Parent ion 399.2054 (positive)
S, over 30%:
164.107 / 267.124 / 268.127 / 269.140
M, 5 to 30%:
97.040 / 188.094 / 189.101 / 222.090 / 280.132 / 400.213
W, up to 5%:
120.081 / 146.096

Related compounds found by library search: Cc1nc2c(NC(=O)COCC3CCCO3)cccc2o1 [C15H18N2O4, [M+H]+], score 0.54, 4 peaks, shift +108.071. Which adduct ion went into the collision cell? [M]+. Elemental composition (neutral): C24H25N5O. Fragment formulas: 280.132 C16H16N4O+; 267.124 C15H15N4O+; 164.107 C10H14NO+. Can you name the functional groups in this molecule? aniline nitrogen, benzene ring, morpholine, imidazole. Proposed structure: Cc1cc(C)cc(Nc2c(-c3ccc(N4CCOCC4)cc3)nc3cnccn23)c1. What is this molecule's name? N-(3,5-DIMETHYLPHENYL)-2-[4-(MORPHOLIN-4-YL)PHENYL]IMIDAZO[1,2-A]PYRAZIN-3-AMINE. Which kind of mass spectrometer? Orbitrap ID-X. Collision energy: 45% (normalized).
